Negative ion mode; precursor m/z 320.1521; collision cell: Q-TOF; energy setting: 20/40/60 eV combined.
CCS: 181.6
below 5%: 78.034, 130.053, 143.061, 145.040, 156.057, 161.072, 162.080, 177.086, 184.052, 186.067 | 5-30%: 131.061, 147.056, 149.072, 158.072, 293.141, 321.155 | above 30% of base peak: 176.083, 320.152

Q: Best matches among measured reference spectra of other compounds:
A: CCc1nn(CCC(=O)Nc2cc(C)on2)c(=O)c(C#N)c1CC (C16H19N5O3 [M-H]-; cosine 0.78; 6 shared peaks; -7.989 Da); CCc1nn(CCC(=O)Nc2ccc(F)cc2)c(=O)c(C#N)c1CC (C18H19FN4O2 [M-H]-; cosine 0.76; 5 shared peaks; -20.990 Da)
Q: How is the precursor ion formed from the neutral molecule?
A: [M-H]-
Q: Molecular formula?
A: C18H19N5O
Q: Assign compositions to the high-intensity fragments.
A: 293.141 C17H17N4O-; 176.083 C9H10N3O-; 158.072 C9H8N3-; 149.072 C8H9N2O-; 131.061 C8H7N2-
Q: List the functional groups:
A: nitrile, benzene ring, imidazole
Q: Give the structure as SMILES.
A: CCc1nn(CCc2nc3ccccc3[nH]2)c(=O)c(C#N)c1CC
